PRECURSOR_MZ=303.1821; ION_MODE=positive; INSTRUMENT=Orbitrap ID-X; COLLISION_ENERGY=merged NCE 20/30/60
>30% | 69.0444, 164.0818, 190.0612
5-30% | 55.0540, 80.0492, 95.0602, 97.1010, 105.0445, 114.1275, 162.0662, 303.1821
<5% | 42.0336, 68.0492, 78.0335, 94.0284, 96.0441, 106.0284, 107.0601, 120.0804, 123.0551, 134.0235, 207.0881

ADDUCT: [M+H]+
CANDIDATE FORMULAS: C8H24ClFN8O (+0.9 ppm), C16H22N4O2 (+1.8 ppm), C13H26ClF3N2 (+3.8 ppm), C11H23ClN8 (+4.6 ppm); 10 CHNOPSFCl formulas within 5 ppm
FORMULA: C16H22N4O2
FRAGMENTS: 190.0612 C9H8N3O2+, 164.0818 C8H10N3O+, 162.0662 C8H8N3O+, 80.0492 C5H6N+, 69.0444 C3H5N2+
GROUPS: amide
SMILES: Cc1nc(Cn2cccc2C(=O)NC2CCCCCC2)no1
